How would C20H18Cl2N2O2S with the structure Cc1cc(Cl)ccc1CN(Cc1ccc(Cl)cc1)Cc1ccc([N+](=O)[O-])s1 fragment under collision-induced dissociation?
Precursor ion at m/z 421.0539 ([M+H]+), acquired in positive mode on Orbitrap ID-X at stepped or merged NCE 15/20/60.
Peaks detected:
103.054:8 125.015:8 139.031:100
